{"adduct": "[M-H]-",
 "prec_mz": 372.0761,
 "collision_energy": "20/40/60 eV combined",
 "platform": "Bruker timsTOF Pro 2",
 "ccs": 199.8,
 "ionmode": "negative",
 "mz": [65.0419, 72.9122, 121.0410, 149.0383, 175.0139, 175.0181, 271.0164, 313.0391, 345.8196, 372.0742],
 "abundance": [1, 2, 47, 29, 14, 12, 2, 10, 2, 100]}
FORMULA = C18H16ClN3O4
SMILES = CC(=O)NC(CC(=O)Nc1ccc2oc(=O)[nH]c2c1)c1ccc(Cl)cc1
